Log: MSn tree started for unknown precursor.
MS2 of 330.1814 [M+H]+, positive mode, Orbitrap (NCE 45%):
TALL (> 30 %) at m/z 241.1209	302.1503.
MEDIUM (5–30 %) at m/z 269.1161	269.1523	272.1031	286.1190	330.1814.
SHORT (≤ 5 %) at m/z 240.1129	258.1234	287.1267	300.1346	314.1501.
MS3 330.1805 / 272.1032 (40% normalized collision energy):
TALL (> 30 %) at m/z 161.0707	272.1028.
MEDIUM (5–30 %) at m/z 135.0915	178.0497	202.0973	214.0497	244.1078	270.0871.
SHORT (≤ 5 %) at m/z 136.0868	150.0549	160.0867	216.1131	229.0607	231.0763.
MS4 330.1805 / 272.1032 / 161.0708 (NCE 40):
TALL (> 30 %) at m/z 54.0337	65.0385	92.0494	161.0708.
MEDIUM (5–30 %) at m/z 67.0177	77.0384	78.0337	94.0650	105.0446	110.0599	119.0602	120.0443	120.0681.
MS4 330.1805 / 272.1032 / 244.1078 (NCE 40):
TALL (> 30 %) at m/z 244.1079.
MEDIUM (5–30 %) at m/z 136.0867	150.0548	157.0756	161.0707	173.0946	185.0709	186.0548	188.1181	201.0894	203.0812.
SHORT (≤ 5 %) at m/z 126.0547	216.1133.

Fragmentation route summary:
C18H24N3O3+, minus C4H10 gives C14H14N3O3+, minus CO gives C13H14N3O2+
Formula: C18H23N3O3. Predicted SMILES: COc1cc(Nc2cc(C3CCC3)nc(C)n2)cc(OC)c1OC.
